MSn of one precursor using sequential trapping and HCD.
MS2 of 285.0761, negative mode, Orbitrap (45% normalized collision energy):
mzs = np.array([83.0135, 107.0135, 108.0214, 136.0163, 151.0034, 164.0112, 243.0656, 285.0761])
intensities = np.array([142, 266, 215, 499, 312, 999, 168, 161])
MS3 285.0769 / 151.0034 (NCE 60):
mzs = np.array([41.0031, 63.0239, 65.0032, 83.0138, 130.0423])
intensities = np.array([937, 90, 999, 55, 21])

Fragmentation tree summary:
C16H13O5-, minus C9H10O gives C7H3O4-
What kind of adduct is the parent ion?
[M-H]-
Best-fit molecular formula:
C16H14O5
Which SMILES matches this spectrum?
COc1ccc(C2CC(=O)c3c(O)cc(O)cc3O2)cc1
Best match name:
Isosakuranetin
